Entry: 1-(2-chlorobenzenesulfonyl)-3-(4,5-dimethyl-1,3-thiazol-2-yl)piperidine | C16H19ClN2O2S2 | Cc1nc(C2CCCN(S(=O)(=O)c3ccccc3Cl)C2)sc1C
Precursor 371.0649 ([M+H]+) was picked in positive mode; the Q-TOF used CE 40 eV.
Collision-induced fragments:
# mz,intensity,label
140.054,100,C7H10NS+
166.069,53,C9H12NS+
371.066,45,C16H20ClN2O2S2+
174.962,34,C6H4ClO2S+
114.038,31,C5H8NS+
244.020,25,C10H11ClNO2S+
180.085,20,C10H14NS+
195.096,19,C10H15N2S+
Collision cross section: 175.7
